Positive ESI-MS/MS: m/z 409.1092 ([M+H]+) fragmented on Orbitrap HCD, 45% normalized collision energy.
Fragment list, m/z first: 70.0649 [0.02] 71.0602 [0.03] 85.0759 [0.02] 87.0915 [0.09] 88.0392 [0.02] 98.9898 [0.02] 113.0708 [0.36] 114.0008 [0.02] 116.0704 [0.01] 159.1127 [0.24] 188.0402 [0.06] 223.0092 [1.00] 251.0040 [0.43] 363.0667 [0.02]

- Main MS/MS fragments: 251.0040 C11H8ClN2OS+; 223.0092 C10H8ClN2S+; 188.0402 C10H8N2S+; 159.1127 C7H15N2O2+; 113.0708 C5H9N2O+; 87.0915 C4H11N2+
- Propose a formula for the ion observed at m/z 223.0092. C10H8ClN2S+
- Write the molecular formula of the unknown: C18H21ClN4O3S
- Annotated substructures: amide; aniline nitrogen; carbamate; benzene ring; piperazine; thiazole; aryl chloride
- Connectivity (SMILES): C(C)OC(=O)N1CCN(C(=O)Cc2csc(Nc3cccc(Cl)c3)n2)CC1
